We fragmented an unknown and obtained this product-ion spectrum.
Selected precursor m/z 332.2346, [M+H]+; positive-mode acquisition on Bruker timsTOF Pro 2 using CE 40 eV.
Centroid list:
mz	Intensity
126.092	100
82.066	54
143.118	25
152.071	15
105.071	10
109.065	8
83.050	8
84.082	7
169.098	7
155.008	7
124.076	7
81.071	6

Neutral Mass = 331.2260
Formula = C19H29N3O2
Rdbe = 7
Smiles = c1cc(C(C)(C)CNC(=O)N2CCC(CC(N)=O)CC2)ccc1C
